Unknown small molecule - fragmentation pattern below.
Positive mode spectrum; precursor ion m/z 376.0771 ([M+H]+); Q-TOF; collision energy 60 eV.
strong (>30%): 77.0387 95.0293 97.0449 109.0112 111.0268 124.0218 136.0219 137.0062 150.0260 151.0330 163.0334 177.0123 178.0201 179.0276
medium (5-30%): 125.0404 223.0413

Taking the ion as [M+H]+, the neutral mass is 376.0771 - 1.0073 = 375.0698 Da.
Accurate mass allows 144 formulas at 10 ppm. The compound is C17H14FN3O4S (+2.4 ppm, 12 rings plus double bonds).
Product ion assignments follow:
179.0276 C8H7N2OS+, loss of C9H8FNO3
136.0219 C7H6NS+, loss of C10H9FN2O4
97.0449 C6H6F+, loss of C11H9N3O4S
95.0293 C6H4F+, loss of C11H11N3O4S
77.0387 C6H5+, loss of C11H10FN3O4S; phenyl
Q: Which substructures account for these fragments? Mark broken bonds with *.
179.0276 *Nc1nc(-c2cc(*)oc2C)cs1
97.0449 *c1ccccc1F
95.0293 *c1ccccc1F
77.0387 *c1ccccc1*
So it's Cc1oc(C(N)=O)cc1-c1csc(NC(=O)COc2ccccc2F)n1, which fits C17H14FN3O4S.
